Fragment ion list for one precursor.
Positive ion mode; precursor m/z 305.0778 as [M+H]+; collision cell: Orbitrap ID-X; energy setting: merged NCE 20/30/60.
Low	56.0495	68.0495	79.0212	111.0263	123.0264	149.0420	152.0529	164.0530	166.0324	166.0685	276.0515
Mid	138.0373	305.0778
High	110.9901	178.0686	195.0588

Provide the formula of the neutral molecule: C15H16N2OS2
Structural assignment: O=C(c1ccsc1)N1CC(N2CCc3sccc3C2)C1
